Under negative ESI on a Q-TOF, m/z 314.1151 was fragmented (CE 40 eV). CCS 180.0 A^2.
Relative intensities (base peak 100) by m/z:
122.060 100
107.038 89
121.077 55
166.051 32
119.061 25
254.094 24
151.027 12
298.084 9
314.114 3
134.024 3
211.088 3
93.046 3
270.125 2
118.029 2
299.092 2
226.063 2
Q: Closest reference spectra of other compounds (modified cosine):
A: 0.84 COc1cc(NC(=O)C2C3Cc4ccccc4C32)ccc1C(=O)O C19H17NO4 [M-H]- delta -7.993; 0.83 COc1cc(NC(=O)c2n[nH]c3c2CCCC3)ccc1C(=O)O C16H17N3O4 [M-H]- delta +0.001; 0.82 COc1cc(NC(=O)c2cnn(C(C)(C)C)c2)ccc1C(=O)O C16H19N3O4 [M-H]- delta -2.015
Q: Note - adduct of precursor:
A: [M-H]-
Q: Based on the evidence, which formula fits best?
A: C16H17N3O4
Q: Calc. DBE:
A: 10
Q: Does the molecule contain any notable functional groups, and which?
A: carboxylic acid; amide; methoxy; benzene ring; pyrazole
Q: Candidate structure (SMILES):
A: COc1cc(NC(=O)c2cnn3c2CCCC3)ccc1C(=O)O
Q: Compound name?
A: 2-methoxy-4-{4H,5H,6H,7H-pyrazolo[1,5-a]pyridine-3-amido}benzoic acid
